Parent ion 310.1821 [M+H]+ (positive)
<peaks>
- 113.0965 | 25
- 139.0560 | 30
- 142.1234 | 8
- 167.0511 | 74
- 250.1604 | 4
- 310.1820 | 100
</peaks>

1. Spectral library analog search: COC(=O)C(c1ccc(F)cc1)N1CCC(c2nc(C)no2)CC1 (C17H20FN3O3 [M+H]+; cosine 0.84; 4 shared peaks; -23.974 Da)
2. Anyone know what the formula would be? C17H24FNO3
3. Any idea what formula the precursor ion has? C17H25FNO3+
4. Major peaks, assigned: 250.1604 C15H21FNO+, 167.0511 C9H8FO2+, 142.1234 C8H16NO+, 139.0560 C8H8FO+, 113.0965 C7H13O+
5. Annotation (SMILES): COC(=O)C(c1ccc(F)cc1)N(C)CCC1CCOCC1
6. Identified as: methyl 2-(4-fluorophenyl)-2-{methyl[2-(oxan-4-yl)ethyl]amino}acetate
7. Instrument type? Bruker timsTOF Pro 2
8. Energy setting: 20 eV
9. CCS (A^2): 174.6
